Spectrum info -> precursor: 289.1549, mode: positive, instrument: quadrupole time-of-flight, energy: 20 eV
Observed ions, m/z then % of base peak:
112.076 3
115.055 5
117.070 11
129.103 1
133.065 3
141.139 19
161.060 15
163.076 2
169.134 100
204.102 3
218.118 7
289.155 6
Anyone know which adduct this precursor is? [M+H]+. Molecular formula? C16H20N2O3. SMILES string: CC1C(=O)N(C)CCN1C(=O)c1ccccc1OC1CC1.
